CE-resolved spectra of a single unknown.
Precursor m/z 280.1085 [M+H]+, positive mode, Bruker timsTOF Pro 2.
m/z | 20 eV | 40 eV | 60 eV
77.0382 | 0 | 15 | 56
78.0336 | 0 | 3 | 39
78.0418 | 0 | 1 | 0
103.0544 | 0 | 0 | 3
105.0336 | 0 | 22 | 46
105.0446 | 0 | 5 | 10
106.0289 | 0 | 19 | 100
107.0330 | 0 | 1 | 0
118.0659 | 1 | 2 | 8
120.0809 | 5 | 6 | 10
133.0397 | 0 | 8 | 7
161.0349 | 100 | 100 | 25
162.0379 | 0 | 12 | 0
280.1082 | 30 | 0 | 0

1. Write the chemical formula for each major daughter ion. 161.0349 C8H5N2O2+, 105.0446 C6H5N2+, 77.0382 C6H5+
2. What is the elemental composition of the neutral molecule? C16H13N3O2
3. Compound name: 1-[5-(furan-2-yl)-1H-pyrazole-3-carbonyl]-2,3-dihydro-1H-indole
4. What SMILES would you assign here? O=C(c1cc(-c2ccco2)[nH]n1)N1CCc2ccccc21
